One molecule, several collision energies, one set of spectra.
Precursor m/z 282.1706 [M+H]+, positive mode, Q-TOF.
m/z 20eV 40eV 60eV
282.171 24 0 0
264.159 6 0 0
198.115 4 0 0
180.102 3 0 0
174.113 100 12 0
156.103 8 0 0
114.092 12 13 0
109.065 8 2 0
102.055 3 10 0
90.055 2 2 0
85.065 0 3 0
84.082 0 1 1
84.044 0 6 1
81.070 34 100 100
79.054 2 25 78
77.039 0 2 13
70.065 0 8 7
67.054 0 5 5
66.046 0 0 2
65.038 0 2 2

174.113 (C8H16NO3+) is most intense at low collision energy but is overtaken by 81.070 (C6H9+) at high collision energy.
Question: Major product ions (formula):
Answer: 174.113 C8H16NO3+, 114.092 C6H12NO+, 81.070 C6H9+, 79.054 C6H7+, 77.039 C6H5+
Question: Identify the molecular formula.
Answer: C15H23NO4
Question: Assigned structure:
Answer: O=C(O)CCN(C(=O)C1CC=CCC1)C1CCOCC1
